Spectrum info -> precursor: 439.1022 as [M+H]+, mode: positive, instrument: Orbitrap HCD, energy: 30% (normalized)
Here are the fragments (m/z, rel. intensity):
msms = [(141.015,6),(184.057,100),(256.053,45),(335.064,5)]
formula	C24H17ClF2N2O2
smiles	Cc1cc(C23c4ccccc4C(=O)N2CCN3C(=O)c2ccc(F)c(F)c2)ccc1Cl
name	(R)-VU 6008667
